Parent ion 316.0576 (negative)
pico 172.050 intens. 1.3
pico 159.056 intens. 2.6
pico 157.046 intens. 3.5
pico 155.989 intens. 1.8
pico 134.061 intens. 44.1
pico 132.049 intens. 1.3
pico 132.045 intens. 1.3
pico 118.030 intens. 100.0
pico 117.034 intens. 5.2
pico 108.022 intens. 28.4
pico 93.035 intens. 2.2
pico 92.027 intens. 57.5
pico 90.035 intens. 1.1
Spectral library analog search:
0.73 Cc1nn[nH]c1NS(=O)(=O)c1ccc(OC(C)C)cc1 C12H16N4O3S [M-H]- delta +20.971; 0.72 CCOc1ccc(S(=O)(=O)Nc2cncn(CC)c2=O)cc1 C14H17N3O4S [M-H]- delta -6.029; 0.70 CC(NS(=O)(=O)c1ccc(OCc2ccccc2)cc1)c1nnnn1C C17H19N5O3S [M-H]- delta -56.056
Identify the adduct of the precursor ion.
[M-H]-
Which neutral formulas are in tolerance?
C12H13F2N3O3S (+1.0 ppm), C12H11ClF3N5 (-2.0 ppm), C9H14F3N3O4S (-2.6 ppm), C7H14ClF2N7OS (+3.7 ppm), C10H12F5N3OS (+8.7 ppm); 69 CHNOPSFCl formulas within 10 ppm
Identify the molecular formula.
C12H13F2N3O3S
Top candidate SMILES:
S(=O)(=O)(Nc1cnn(C)c1)c1ccc(OCC(F)F)cc1
Proper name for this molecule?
4-(2,2-difluoroethoxy)-N-(1-methyl-1H-pyrazol-4-yl)benzene-1-sulfonamide
MS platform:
Bruker timsTOF Pro 2
Which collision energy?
60 eV
Collision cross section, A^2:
172.4
